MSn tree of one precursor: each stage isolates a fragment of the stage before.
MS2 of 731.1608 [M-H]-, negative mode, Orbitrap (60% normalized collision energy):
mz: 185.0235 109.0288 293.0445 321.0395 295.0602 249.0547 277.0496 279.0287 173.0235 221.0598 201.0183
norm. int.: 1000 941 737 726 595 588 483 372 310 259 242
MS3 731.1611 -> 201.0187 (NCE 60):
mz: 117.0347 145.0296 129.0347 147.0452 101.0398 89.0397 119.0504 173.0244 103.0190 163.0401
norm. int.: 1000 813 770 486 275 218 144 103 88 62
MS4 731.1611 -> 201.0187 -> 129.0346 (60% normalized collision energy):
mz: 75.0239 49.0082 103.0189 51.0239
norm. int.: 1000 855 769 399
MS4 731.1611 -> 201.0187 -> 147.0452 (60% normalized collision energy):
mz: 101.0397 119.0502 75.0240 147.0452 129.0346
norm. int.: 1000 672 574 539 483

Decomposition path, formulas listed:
C37H31O16- -(C26H26O12)-> C11H5O4- -(C2O3)-> C9H5O-
- Neutral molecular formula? C37H32O16
- Resolved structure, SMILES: c1cc(O)c(O)cc1CC(OC(=O)C1c2c(C=CC(=O)OC(Cc3ccc(O)c(O)c3)C(=O)OC)ccc(O)c2OC1c1ccc(O)c(O)c1)C(=O)O
- What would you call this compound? 9'-Methyl lithospermate B
